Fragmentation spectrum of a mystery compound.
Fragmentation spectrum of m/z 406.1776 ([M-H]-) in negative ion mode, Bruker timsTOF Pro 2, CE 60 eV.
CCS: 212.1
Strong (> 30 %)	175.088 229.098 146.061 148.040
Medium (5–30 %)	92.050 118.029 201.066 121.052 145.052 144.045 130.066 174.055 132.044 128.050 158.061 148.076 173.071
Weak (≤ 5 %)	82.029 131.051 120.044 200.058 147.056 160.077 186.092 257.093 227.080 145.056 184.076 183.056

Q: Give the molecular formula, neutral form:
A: C23H25N3O4
Q: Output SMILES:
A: c1cc(C)cc(N2CC(C(=O)Nc3cccc(C(=O)NC4CC4)c3)CC2=O)c1OC
Q: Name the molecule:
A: N-[3-(cyclopropylcarbamoyl)phenyl]-1-(2-methoxy-5-methylphenyl)-5-oxopyrrolidine-3-carboxamide
